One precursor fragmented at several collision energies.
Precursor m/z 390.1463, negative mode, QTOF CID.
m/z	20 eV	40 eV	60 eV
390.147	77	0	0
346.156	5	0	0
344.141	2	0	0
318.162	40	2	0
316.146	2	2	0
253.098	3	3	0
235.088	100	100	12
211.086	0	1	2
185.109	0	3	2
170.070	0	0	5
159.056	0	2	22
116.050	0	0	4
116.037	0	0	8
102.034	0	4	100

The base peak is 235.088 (C15H11N2O-) when the collision energy is low and 102.034 (C7H4N-) when it is high.
Adduct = [M-H]-
Fragments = 318.162 C20H20N3O-, 235.088 C15H11N2O-, 159.056 C9H7N2O-, 102.034 C7H4N-
Formula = C22H21N3O4
Smiles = Cc1ccc(-c2nnc(-c3ccc(C(=O)N4CCCCC4C(=O)O)cc3)o2)cc1
